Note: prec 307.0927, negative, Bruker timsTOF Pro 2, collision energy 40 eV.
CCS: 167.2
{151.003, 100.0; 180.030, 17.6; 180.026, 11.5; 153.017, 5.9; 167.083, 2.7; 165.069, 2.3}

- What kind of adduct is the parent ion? [M-H]-
- Which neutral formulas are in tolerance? C9H17ClN6O4 (0.0 ppm), C10H20F3O5P (-0.2 ppm), C9H16F4N2O5 (+1.4 ppm), C15H17FN2O2S (+1.6 ppm); 50 CHNOPSFCl formulas within 10 ppm
- Write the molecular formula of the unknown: C15H17FN2O2S
- Can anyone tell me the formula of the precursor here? C15H16FN2O2S-
- Annotated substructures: alcohol; urea; benzene ring; thiophene; aryl fluoride
- SMILES: O=C(NCc1cc2cc(F)ccc2s1)NCC1(CO)CC1
